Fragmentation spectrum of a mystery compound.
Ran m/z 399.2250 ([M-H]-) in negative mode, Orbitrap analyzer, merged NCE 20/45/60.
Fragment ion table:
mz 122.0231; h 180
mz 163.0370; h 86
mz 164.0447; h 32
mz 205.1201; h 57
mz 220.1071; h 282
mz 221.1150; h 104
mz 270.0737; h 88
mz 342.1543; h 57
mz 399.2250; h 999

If [M-H]- is correct, the neutral compound is 399.2250 + 1.0073 = 400.2323 Da.
How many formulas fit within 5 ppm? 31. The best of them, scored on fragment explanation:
C19H36N4OS2 -1.9 ppm, 80%
C19H28N8O2 -3.1 ppm, 100%
C21H31F3N2O2 -3.7 ppm, 73%
C19H36N4OS2 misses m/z 205.1201; C19H28N8O2 gets it as C9H13N6-.
C19H28N8O2 accounts for the largest share of fragment intensity and is selected (-3.1 ppm, RDBE 10).
With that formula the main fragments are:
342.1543 C15H18N8O2-, loss of C4H9
270.0737 C11H8N7O2-, loss of C8H19N
221.1150 C9H13N6O-, loss of C10H14N2O
220.1071 C9H12N6O-, loss of C10H15N2O
205.1201 C9H13N6-, loss of C10H14N2O2
164.0447 C5H4N6O-, loss of C14H23N2O
163.0370 C5H3N6O-, loss of C14H24N2O
Observed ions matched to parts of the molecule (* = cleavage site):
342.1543 *Nc1nc(N)c2[nH]c(=O)n(Cc3ccc(OCCN(C)C)nc3)c2n1
270.0737 *Nc1nc(N)c2[nH]c(=O)n(Cc3ccc(O*)nc3)c2n1
221.1150 *n1c(=O)[nH]c2c(N)nc(NCCCC)nc21
220.1071 *n1c(=O)[nH]c2c(N)nc(NCCCC)nc21
Formula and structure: C19H28N8O2; CCCCNc1nc(N)c2[nH]c(=O)n(Cc3ccc(OCCN(C)C)nc3)c2n1
